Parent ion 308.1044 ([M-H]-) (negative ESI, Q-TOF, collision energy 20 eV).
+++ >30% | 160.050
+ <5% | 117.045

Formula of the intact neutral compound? C17H15N3O3. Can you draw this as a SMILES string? O=C(NCC(C(=O)O)c1ccccc1)c1cnn2ccccc12. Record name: 2-phenyl-3-({pyrazolo[1,5-a]pyridin-3-yl}formamido)propanoic acid.
